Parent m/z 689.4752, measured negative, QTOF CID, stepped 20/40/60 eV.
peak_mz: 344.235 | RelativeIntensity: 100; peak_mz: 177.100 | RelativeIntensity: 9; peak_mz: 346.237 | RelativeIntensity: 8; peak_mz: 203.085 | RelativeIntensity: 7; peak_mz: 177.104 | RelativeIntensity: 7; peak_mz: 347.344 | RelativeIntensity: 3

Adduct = [2M-H]-
Formula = C20H31N3O2
Precursor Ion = C40H61N6O4-
Smiles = CC(=O)Nc1ccc(CCNC(=O)NC2CCC(C)(C)CC2C)cc1
